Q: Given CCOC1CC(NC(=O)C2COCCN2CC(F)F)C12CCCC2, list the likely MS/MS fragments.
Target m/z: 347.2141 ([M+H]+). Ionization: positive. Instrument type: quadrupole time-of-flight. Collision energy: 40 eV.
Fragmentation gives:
strong (>30%): 150.0733
medium (5-30%): 122.0786 120.0628
weak (<5%): 94.0470
